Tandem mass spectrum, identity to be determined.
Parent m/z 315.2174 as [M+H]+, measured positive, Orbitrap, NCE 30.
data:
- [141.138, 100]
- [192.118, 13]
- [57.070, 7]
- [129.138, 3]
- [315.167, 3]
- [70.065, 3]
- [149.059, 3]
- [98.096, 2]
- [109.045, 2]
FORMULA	C18H26N4O
SMILES	Cc1ccc(-c2noc(CCN3CCN(C(C)C)CC3)n2)cc1
